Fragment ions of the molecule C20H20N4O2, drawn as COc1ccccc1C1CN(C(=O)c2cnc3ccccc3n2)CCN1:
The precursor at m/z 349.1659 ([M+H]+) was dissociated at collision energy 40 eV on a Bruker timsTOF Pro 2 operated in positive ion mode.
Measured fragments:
**> 30 %** 129.0454 [C8H5N2+] / 200.0826 [C11H10N3O+] / 156.0561 [C9H6N3+]
**5–30 %** 157.0484 / 150.0919 [C9H12NO+]
**≤ 5 %** 121.0654 [C8H9O+] / 135.0784 / 144.0574 [C8H6N3+] / 147.0575 / 118.0655 [C8H8N+] / 102.0344 [C7H4N+] / 91.0550 [C7H7+]
